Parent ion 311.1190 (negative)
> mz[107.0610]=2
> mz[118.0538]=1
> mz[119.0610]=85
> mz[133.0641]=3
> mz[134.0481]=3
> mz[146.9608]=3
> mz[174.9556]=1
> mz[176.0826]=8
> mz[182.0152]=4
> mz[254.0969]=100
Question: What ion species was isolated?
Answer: [M-H]-
Question: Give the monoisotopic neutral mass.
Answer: 312.1256
Question: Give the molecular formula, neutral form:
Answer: C13H20N4O3S
Question: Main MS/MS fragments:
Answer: 176.0826 C9H10N3O-
Question: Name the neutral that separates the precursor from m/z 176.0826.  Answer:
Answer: C4H9NO2S
Question: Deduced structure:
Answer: CCC(C)NS(=O)(=O)c1c(C)[nH]c(C)c1-c1nnc(C)o1
Question: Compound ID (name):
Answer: N-(BUTAN-2-YL)-2,5-DIMETHYL-4-(5-METHYL-1,3,4-OXADIAZOL-2-YL)-1H-PYRROLE-3-SULFONAMIDE
Question: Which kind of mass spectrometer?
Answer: Orbitrap ID-X
Question: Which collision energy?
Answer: NCE 45
